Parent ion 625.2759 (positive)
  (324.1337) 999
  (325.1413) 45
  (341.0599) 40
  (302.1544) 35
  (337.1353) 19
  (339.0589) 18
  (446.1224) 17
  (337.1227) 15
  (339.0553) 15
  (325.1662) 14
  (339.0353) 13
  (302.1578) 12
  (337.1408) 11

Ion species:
[2M+Na]+
What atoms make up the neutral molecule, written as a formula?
C16H19N3O3
Instrument:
Bruker timsTOF Pro 2
Which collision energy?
20 eV
Collision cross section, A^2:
236.7
